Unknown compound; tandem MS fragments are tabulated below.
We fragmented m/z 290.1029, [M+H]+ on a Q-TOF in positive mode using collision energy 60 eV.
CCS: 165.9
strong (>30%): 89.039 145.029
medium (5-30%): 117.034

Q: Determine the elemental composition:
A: C15H15NO5
Q: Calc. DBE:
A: 9
Q: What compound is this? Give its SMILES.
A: O=C(c1coc2ccccc12)N1CCC(O)(C(=O)O)CC1
